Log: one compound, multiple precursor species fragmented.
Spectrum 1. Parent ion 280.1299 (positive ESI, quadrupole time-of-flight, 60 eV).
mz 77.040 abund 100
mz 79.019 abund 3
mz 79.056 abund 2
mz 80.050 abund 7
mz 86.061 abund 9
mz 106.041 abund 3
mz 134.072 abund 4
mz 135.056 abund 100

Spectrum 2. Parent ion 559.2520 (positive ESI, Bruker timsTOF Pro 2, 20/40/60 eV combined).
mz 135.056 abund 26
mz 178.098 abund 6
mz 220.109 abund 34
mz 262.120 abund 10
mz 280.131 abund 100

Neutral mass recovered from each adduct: 279.1226 from 280.1299 as [M+H]+; 279.1224 from 559.2520 as [2M+H]+.
{"formula": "C13H17N3O4", "fragments": "from the [M+H]+ precursor, 135.056 C7H7N2O+, 134.072 C7H8N3+, 86.061 C4H8NO+, 80.050 C5H6N+, 79.019 C5H3O+", "smiles": "O=C(O)CC1COCCN1C(=O)c1cc(C2CC2)[nH]n1"}
